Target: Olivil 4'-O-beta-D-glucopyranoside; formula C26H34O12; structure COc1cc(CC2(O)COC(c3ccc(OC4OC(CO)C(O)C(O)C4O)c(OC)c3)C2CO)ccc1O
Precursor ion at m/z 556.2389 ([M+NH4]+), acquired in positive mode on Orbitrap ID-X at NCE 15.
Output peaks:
137.0599:12 "C8H9O2+"
163.0755:7 "C10H11O2+"
187.0758:9 "C12H11O2+"
217.0865:13 "C13H13O3+"
311.1283:6 "C19H19O4+"
323.1284:14 "C20H19O4+"
341.1388:100 "C20H21O5+"
359.1490:7 "C20H23O6+"
